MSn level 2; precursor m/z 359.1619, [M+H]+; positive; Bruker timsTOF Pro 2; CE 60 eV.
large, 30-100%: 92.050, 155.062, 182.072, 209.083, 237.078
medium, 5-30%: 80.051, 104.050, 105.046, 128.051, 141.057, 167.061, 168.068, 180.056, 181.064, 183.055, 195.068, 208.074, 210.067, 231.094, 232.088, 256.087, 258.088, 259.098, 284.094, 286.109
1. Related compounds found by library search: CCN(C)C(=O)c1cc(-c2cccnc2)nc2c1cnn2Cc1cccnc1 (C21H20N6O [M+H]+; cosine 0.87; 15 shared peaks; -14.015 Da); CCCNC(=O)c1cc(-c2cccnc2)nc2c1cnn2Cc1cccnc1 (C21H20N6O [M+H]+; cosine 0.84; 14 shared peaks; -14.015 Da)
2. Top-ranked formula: C20H18N6O
3. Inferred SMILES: CN(C)C(=O)c1cc(-c2cccnc2)nc2c1cnn2Cc1cccnc1
